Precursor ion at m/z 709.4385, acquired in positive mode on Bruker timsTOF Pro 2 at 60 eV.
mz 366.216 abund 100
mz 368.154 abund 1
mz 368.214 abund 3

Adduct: [2M+Na]+
Neutral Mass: 343.2260
Formula: C20H29N3O2
